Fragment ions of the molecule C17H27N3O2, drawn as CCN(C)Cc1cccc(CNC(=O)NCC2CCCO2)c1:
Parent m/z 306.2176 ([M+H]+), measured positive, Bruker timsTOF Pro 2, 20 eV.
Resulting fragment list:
#	m/z (Th)	Intensity
1	100.0759	9
2	102.0915	15
3	205.1343	56
4	247.1440	32
5	306.2180	100
CCS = 170.4
